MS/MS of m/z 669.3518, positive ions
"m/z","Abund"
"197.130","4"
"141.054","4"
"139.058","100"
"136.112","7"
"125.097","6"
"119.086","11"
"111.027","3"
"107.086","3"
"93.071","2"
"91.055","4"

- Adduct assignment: [2M+H]+
- What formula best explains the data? C18H26N2O2S
- Elemental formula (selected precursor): C36H53N4O4S2+
- Peak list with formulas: 139.058 C8H11S+, 136.112 C9H14N+, 119.086 C9H11+
- how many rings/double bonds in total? 7
- Groups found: urea; thiophene
- Identify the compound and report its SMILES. Cc1cc(C(C)NC(=O)NCC23CC2COC32CCC2)c(C)s1
- MS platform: Bruker timsTOF Pro 2
- Which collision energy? 60 eV
- CCS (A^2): 264.1
